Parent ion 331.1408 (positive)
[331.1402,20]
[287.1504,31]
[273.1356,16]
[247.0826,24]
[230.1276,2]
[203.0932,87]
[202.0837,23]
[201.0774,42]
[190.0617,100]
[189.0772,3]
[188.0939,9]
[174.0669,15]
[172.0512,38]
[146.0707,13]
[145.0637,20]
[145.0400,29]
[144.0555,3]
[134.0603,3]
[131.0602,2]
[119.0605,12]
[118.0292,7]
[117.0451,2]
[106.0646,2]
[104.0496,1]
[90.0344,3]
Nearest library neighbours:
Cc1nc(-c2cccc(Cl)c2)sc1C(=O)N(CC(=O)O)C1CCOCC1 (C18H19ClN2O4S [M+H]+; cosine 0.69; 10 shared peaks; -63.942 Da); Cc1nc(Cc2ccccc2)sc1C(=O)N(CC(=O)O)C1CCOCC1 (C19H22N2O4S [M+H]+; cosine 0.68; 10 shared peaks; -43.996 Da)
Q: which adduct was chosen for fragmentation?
[M+H]+
Possible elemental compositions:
C16H18N4O4 (+2.2 ppm), C11H16F2N8O2 (-8.8 ppm), C13H19F5N2O2 (-9.5 ppm); 55 CHNOPSFCl formulas within 10 ppm
State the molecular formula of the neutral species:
C16H18N4O4
Fragment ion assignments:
203.0932 C10H11N4O+, 201.0774 C10H9N4O+, 172.0512 C9H6N3O+
Groups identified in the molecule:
carboxylic acid, amide, benzene ring
Candidate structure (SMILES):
O=C(O)CN(C(=O)c1ccc(-n2cncn2)cc1)C1CCOCC1
Any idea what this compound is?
2-[N-(oxan-4-yl)-1-[4-(1H-1,2,4-triazol-1-yl)phenyl]formamido]acetic acid
Instrument:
Bruker timsTOF Pro 2
Energy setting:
40 eV
CCS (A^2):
189.9
